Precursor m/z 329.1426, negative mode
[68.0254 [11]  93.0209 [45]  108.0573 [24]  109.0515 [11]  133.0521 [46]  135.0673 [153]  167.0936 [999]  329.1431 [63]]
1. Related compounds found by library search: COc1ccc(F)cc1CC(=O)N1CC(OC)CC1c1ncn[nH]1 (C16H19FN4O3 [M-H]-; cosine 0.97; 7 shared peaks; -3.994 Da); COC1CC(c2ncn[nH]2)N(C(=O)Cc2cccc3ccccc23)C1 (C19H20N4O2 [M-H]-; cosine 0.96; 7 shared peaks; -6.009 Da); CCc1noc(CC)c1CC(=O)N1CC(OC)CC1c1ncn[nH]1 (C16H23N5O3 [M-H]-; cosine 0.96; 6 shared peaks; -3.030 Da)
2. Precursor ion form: [M-H]-
3. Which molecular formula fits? C17H19FN4O2
4. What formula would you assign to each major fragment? 167.0936 C7H11N4O-; 135.0673 C6H7N4-; 133.0521 C6H5N4-; 93.0209 C3HN4-
5. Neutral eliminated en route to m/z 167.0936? C10H7FO
6. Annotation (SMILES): C1(c2ncn[nH]2)CC(OC)CN1C(=O)CC=Cc1ccccc1F
7. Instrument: Bruker timsTOF Pro 2
8. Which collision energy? stepped 20/40/60 eV
9. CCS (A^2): 180.7
